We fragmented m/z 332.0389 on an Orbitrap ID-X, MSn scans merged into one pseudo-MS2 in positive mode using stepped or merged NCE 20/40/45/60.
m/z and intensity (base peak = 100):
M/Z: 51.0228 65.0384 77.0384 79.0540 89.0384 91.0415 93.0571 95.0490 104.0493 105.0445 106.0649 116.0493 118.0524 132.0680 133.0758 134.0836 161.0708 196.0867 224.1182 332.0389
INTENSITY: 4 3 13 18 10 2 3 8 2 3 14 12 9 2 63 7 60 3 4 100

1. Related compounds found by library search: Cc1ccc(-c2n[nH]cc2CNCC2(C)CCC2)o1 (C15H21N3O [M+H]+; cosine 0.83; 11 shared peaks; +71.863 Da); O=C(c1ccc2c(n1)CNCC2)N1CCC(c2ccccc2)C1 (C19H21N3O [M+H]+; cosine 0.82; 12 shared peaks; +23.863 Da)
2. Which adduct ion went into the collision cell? [M+H]+
3. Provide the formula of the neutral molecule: C15H14BrN3O
4. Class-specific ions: 77.0384 = phenyl
5. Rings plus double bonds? 10
6. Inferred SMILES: O=C(Nc1ccccc1Br)c1ncnc2c1CCCC2
